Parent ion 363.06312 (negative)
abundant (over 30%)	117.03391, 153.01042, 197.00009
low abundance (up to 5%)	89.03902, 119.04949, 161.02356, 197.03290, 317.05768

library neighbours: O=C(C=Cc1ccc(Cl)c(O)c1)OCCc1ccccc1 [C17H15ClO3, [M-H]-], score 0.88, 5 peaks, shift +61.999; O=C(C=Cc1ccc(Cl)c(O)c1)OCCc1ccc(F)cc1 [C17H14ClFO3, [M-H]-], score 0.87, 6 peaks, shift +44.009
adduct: [M+HCOO]-
neutral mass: 318.0659
formula: C17H15ClO4
fragments: 197.00009 C9H6ClO3-; 153.01042 C8H6ClO-; 117.03391 C8H5O-
smiles: O=C(C=Cc1ccc(Cl)c(O)c1)OCCc1cccc(O)c1
instrument: Orbitrap ID-X
collision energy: NCE 60
